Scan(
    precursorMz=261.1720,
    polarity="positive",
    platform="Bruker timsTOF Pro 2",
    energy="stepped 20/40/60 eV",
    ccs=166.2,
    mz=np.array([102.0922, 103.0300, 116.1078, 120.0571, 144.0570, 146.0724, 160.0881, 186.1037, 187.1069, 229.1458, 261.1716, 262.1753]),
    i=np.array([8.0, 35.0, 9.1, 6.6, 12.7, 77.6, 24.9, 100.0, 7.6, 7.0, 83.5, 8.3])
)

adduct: [M+H]+
formula: C14H20N4O
smiles: COCCN1CCN(c2ccc(C#N)cn2)CC1C
name: 6-[4-(2-methoxyethyl)-3-methylpiperazin-1-yl]pyridine-3-carbonitrile
